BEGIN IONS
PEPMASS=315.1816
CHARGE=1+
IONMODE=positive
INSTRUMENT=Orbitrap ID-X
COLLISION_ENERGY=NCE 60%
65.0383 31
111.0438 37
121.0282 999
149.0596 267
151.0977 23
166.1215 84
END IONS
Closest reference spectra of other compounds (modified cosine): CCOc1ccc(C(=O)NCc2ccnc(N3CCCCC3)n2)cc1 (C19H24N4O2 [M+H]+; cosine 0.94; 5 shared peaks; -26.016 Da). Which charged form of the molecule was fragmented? [M+H]+. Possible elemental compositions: C17H22N4O2 (+0.2 ppm), C17H30OS2 (+1.6 ppm), C12H25F3N4S (-2.8 ppm), C12H23ClN8 (+2.9 ppm), C12H22F4N4O (+4.3 ppm); 14 CHNOPSFCl formulas within 5 ppm. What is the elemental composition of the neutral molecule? C17H22N4O2. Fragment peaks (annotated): 166.1215 C8H14N4+, 149.0596 C9H9O2+, 121.0282 C7H5O2+, 65.0383 C5H5+. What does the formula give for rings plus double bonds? 9. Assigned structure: CCOc1ccc(C(=O)NCc2cc(C)nc(N(C)C)n2)cc1.
